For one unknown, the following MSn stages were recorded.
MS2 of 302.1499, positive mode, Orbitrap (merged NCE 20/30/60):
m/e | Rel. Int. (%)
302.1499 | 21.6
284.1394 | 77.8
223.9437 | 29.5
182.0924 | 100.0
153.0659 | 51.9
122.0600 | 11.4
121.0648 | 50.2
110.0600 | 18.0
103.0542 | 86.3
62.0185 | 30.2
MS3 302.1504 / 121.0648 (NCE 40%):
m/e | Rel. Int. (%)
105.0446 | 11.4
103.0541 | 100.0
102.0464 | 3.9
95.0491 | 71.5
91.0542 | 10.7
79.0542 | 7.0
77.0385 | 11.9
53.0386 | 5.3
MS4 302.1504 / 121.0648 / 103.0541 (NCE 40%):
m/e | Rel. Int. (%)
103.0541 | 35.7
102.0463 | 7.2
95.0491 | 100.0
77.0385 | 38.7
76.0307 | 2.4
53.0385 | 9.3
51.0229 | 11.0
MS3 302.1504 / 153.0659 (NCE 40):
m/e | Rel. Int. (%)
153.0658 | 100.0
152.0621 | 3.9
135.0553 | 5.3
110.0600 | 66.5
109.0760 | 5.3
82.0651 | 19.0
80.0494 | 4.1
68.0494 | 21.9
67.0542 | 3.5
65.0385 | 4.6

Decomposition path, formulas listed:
C16H20N3O3+, minus C8H11N3O2 gives C8H9O+, minus H2O gives C8H7+
C16H20N3O3+, minus C9H11NO gives C7H9N2O2+
1. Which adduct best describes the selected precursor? [M+H]+
2. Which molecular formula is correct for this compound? C16H19N3O3
3. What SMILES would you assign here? O=c1cc(C2CCN(CC(O)c3ccccc3)C2)[nH]c(=O)[nH]1
